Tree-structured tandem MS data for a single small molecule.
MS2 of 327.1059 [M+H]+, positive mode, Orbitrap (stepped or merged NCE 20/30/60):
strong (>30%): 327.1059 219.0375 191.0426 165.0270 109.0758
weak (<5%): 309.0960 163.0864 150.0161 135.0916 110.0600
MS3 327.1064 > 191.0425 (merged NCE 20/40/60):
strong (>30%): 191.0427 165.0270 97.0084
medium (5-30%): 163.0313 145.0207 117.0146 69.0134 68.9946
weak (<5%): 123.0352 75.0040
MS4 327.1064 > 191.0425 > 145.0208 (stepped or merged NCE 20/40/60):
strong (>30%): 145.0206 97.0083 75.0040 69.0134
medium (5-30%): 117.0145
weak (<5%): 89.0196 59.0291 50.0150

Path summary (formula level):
C14H14F3N4O2+ -(C7H8N2O)-> C7H6F3N2O+ -(C2H3F)-> C5H3F2N2O+
1. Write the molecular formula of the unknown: C14H13F3N4O2
2. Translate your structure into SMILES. Cc1ccc(NC(=O)C(C)n2nc(C(F)(F)F)ccc2=O)nc1
